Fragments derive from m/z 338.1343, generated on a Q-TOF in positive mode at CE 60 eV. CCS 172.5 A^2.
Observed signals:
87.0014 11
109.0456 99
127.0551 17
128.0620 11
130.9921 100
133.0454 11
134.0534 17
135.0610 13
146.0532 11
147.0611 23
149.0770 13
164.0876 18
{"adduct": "[M+H]+", "neutral_mass": "337.1260", "diagnostic_ions": "109.0456 = fluorobenzyl", "formula": "C16H20FN3O2S", "rdbe": "8", "smiles": "c1nc(S(=O)(=O)N2CCC(c3cccc(F)c3)C2)cn1C(C)C"}
